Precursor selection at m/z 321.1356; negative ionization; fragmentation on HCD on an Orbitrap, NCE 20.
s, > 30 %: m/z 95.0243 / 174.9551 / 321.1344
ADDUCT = [M-H]-
FORMULA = C18H18N4O2
SMILES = O=C(Cc1c[nH]c2ccccc12)N1CCC(Oc2cnccn2)C1
